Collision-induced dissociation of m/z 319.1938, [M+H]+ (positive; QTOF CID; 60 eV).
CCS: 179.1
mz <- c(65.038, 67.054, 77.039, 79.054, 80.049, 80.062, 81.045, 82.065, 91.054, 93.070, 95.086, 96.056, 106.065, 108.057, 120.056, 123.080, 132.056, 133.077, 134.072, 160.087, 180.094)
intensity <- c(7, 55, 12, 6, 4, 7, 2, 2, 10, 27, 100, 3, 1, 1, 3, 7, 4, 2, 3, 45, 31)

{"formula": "C17H23FN4O", "smiles": "O=C(NCC1CC(F)CN1c1cccnn1)C1=CCCCCC1"}
